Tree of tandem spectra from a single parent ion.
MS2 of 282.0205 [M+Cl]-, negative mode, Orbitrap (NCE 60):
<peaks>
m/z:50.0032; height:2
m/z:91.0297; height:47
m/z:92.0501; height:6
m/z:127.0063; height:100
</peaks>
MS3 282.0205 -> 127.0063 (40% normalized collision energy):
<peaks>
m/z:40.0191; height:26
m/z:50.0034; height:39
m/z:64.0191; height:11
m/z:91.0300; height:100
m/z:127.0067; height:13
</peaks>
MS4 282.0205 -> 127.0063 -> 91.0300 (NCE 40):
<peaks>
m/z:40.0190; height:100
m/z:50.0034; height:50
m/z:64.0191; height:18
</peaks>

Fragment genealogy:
C12H10Cl2N3O- -(C7H6ClNO)-> C5H4ClN2- -(ClH)-> C5H3N2-
Formula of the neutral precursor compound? C12H10ClN3O
Predicted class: Pyridines and derivatives / Halopyridines
Compound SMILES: O=C(Nc1ccccc1)Nc1ccnc(Cl)c1
Name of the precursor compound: Forchlorfenuron
